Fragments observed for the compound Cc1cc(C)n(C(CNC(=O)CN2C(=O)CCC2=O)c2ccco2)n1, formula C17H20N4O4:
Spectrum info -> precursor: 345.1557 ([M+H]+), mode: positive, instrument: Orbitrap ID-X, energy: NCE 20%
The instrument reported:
30-100%: [249.087 [C12H13N2O4+]]
5-30%: [231.076 [C12H11N2O3+] 140.034 [C6H6NO3+] 112.039 [C5H6NO2+] 110.060 [C6H8NO+] 97.076 [C5H9N2+]]
